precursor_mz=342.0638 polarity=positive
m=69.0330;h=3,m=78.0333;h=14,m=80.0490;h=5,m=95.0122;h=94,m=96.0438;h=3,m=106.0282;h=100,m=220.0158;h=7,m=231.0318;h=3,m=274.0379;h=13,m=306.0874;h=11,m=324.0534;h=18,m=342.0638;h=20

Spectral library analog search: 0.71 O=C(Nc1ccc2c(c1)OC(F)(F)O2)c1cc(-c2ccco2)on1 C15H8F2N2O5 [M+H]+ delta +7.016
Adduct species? [M+H]+
Formula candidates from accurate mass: C17H12ClN3O3 (-0.6 ppm), C11H17Cl2F4NO2 (-2.1 ppm), C17H15Cl2F2N (+4.6 ppm); 44 CHNOPSFCl formulas within 5 ppm
Determine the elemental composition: C17H12ClN3O3
SMILES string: O=C(Nc1ccc(NC(=O)c2ccco2)c(Cl)c1)c1cccnc1
MS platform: Orbitrap ID-X
CE: NCE 45%
